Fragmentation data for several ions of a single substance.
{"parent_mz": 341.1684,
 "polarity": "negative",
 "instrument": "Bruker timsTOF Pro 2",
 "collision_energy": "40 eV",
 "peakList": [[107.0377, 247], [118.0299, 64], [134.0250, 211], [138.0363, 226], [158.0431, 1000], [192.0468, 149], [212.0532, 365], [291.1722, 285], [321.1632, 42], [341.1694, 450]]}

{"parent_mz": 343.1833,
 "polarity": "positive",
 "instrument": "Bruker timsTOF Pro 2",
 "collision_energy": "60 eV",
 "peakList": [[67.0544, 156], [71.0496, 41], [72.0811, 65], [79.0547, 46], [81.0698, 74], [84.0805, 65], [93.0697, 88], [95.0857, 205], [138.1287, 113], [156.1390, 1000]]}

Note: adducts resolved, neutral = 342.1757 from 341.1684 as [M-H]-, 342.1760 from 343.1833 as [M+H]+.
{"formula": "C17H24F2N2O3", "fragments": "from the [M+H]+ precursor, 156.1390 C9H18NO+, 138.1287 C9H16N+, 95.0857 C7H11+, 93.0697 C7H9+, 67.0544 C5H7+", "smiles": "CC(C(=O)Nc1ccc(OC(F)F)cc1)N1CCCC(CCO)C1", "name": "N-[4-(difluoromethoxy)phenyl]-2-[3-(2-hydroxyethyl)piperidin-1-yl]propanamide"}
